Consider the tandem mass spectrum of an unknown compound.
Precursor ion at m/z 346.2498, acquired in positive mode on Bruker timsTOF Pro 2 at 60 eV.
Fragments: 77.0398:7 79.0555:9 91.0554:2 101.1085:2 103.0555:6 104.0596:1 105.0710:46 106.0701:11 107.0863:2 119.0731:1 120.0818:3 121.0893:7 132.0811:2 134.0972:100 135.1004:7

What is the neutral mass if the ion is [M+H]+? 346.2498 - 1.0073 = 345.2425 Da.
Mass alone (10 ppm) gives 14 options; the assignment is C20H31N3O2, error +2.6 ppm, RDBE 7.
Diagnostic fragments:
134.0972 C9H12N+, loss of C11H20N2O2
121.0893 C8H11N+, loss of C12H21N2O2
105.0710 C8H9+, loss of C12H23N3O2
103.0555 C8H7+, loss of C12H25N3O2
77.0398 C6H5+, loss of C14H27N3O2; phenyl
Which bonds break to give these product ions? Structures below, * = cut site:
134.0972 *CNc1c(C)cccc1C
121.0893 *Nc1c(C)cccc1C
105.0710 *c1c(C)cccc1C
103.0555 *c1c(C)cccc1C
The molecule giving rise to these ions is Cc1cccc(C)c1NCC(=O)N1CCCN(C(=O)C(C)(C)C)CC1 (C20H31N3O2).
